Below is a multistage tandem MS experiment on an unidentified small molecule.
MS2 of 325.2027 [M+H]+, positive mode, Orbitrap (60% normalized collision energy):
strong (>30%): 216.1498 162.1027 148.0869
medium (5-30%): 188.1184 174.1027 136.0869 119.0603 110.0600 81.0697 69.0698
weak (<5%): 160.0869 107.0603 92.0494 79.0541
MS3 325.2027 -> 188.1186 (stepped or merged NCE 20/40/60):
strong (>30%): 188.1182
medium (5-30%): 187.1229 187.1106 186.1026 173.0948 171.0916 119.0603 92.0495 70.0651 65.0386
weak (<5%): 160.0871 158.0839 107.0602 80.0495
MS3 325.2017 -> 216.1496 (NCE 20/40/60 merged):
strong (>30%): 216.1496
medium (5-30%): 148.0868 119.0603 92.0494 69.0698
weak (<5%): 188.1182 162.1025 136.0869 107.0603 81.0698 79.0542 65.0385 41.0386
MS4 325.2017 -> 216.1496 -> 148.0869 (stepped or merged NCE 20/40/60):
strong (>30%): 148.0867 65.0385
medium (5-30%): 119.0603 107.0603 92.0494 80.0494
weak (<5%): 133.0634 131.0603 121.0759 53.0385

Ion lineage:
C19H25N4O+ -(C8H11NO)-> C11H14N3+
C19H25N4O+ -(C6H7NO)-> C13H18N3+ -(C5H8)-> C8H10N3+
Formula: C19H24N4O
Smiles: Cc1cccnc1OCC1CCN(c2ncnc3c2CCC3)CC1
